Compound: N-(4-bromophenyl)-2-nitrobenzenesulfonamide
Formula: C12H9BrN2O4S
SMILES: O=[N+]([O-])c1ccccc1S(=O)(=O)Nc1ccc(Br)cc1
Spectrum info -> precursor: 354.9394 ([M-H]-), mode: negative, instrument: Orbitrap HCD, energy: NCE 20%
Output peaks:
BEGIN PEAKS
45.9933|10 <NO2->
78.9189|10 <Br->
290.9779|19
307.9392|9 <C12H7BrNO2S->
354.9396|100 <C12H8BrN2O4S->
END PEAKS
